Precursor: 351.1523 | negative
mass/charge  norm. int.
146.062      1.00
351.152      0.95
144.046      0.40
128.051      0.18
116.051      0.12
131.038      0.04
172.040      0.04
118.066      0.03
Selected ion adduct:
[M-H]-
Possible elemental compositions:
C9H24F3N6O3P (-1.1 ppm), C21H21FN2O2 (+2.5 ppm), C13H25FN4O4S (+4.3 ppm), C11H25N6O5P (-8.0 ppm), C26H21F (-9.0 ppm); 57 CHNOPSFCl formulas within 10 ppm
What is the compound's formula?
C21H21FN2O2
Elemental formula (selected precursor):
C21H20FN2O2-
Which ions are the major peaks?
172.040 C10H6NO2-; 146.062 C9H8NO-; 144.046 C9H6NO-; 131.038 C8H5NO-; 128.051 C9H6N-; 118.066 C8H8N-; 116.051 C8H6N-
Resolved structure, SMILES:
O=C(CC1C(=O)Nc2ccccc21)NC1CCC(c2cccc(F)c2)C1
Name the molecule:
N-[3-(3-fluorophenyl)cyclopentyl]-2-(2-oxo-2,3-dihydro-1H-indol-3-yl)acetamide
Which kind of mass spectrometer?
Bruker timsTOF Pro 2
Collision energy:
20/40/60 eV combined
CCS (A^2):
187.3
